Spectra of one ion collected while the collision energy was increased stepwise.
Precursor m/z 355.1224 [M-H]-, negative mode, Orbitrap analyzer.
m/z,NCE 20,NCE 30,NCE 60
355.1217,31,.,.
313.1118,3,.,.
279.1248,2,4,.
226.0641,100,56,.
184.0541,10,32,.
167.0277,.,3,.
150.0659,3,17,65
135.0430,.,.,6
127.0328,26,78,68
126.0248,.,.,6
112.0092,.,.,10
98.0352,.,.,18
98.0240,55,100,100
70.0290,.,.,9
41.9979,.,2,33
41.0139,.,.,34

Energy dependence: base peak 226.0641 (C9H12N3O2S-) at low CE -> 98.0240 (C4H4NO2-) at high CE.
1. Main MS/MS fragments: 226.0641 C9H12N3O2S-; 184.0541 C7H10N3OS-; 127.0328 C5H7N2S-; 98.0240 C4H4NO2-; 41.9979 CNO-
2. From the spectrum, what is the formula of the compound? C18H20N4O2S
3. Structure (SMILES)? CC(=O)NC(Cc1c[nH]c2ccccc12)C(=O)Nc1nc(C)c(C)s1
